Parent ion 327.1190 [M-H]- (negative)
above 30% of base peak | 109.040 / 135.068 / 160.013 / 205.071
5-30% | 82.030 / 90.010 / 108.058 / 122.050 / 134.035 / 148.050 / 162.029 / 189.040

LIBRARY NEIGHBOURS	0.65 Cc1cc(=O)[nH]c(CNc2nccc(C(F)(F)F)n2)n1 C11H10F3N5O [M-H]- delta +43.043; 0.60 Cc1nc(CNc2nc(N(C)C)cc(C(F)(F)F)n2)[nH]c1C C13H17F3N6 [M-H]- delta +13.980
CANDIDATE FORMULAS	C16H25O3PS (+0.2 ppm), C8H21FN8OS2 (-0.3 ppm), C13H15F3N6O (+1.0 ppm), C13H23F3N2S2 (+2.4 ppm), C20H21ClO2 (+10.0 ppm); 60 CHNOPSFCl formulas within 10 ppm
FORMULA	C13H15F3N6O
FRAGMENTS	205.071 C7H8F3N4-; 189.040 C6H4F3N4-; 162.029 C5H3F3N3-; 160.013 C5HF3N3-; 135.068 C6H7N4-; 109.040 C5H5N2O-
RDBE	8
GROUPS	pyrimidine, trifluoromethyl
SMILES	Cc1cc(=O)[nH]c(CNc2nc(N(C)C)cc(C(F)(F)F)n2)n1
INSTRUMENT	Bruker timsTOF Pro 2
COLLISION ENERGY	60 eV
CCS	182.1
